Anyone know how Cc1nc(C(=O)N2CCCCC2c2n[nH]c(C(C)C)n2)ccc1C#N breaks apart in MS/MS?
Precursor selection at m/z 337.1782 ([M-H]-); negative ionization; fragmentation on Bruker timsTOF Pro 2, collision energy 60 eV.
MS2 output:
large, >30%: 160.0886	149.0950 | medium, 5-30%: 117.0443 [C7H5N2-]	176.1193	134.0718 [C7H8N3-]	123.0795 | small, <5%: 219.1270	150.1042	108.0569 [C5H6N3-]	146.0733	147.0796	120.0544 [C6H6N3-]
CCS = 189.3
